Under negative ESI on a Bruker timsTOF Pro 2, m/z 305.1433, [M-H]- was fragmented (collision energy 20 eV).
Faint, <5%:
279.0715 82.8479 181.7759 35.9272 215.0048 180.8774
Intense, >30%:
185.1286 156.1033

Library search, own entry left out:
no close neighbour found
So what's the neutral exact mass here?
306.1503
Candidate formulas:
C12H20F2N4O3 (+0.7 ppm), C14H26O5S (+1.6 ppm), C9H21F3N4O4 (-3.0 ppm); 28 CHNOPSFCl formulas within 10 ppm
Molecular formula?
C12H20F2N4O3
Annotate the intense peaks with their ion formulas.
185.1286 C9H17N2O2-, 156.1033 C8H14NO2-
Identify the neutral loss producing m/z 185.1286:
C3H2F2N2O
Hydrogen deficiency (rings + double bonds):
4
Molecular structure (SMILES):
O=C(NCc1nc(C(F)F)no1)NCC(O)C(CC)CC
